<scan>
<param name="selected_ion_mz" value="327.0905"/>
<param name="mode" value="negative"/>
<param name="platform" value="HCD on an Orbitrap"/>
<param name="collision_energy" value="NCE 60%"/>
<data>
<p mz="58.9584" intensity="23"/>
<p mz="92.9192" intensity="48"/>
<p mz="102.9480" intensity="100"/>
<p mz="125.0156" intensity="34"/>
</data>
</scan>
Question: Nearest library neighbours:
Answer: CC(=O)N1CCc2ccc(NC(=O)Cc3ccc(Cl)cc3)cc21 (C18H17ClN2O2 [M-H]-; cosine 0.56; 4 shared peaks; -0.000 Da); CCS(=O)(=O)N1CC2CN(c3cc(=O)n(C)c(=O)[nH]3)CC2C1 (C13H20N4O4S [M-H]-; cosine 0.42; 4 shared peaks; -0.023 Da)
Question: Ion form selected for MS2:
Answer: [M-H]-
Question: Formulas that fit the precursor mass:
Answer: C9H13FN10OS (-0.2 ppm), C18H17ClN2O2 (-0.2 ppm), C9H19ClFN6O2P (-0.6 ppm), C12H17F4N2O2P (+4.3 ppm); 32 CHNOPSFCl formulas within 5 ppm
Question: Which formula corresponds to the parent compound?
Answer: C18H17ClN2O2
Question: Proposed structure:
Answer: c1(CC(=O)NC2CC(=O)N(c3ccccc3)C2)ccc(Cl)cc1
Question: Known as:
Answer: 2-(4-chlorophenyl)-N-(5-oxo-1-phenylpyrrolidin-3-yl)acetamide
